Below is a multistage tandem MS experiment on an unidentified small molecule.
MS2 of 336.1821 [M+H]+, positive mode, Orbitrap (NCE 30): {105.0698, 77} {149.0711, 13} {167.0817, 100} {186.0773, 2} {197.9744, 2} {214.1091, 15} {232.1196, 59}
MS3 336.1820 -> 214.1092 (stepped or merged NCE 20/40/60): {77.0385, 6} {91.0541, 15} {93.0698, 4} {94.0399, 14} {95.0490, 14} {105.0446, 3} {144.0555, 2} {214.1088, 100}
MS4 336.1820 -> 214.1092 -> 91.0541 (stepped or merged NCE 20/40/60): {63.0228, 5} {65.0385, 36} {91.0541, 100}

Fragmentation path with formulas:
C19H22N5O+ -(C8H10O)-> C11H12N5+ -(C4H5N5)-> C7H7+
What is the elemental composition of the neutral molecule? C19H21N5O. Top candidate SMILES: CC(c1ccccc1)n1ccc(NC(=O)c2n[nH]c3c2CCCC3)n1.
